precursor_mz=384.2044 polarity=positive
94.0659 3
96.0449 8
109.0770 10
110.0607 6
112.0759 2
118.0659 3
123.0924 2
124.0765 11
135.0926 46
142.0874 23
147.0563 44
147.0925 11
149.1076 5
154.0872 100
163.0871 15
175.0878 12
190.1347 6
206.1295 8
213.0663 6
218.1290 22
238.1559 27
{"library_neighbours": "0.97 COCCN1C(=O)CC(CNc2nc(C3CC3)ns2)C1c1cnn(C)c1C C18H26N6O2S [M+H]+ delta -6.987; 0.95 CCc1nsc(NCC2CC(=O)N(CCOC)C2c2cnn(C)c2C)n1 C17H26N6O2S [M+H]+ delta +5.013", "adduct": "[M+H]+", "neutral_mass": "383.1957", "formula": "C20H25N5O3", "groups": "lactam; methoxy; benzene ring; pyrazole", "smiles": "COCCN1C(=O)CC(CNc2nc3ccccc3o2)C1c1cnn(C)c1C", "instrument": "Bruker timsTOF Pro 2", "collision_energy": "40 eV", "ccs": "192.5"}
